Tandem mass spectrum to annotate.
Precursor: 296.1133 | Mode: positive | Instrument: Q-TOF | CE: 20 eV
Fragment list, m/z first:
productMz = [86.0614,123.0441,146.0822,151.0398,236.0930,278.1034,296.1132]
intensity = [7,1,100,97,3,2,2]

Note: [M+H]+ assumed; M = 296.1133 - 1.0073 = 295.1060 Da.
Formula: C14H17NO6, +1.5 ppm, RDBE 7 (one of 28 candidates at 10 ppm).
Peak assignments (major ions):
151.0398 C8H7O3+, loss of C6H11NO3
146.0822 C6H12NO3+, loss of C8H6O3
86.0614 C4H8NO+, loss of C10H10O5
The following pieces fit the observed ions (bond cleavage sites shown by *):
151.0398 *C(=O)c1cc(OC)ccc1O
146.0822 *N1CCOCC1CC(=O)O
86.0614 *C1COCCN1*
So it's COc1ccc(O)c(C(=O)N2CCOCC2CC(=O)O)c1, which fits C14H17NO6.
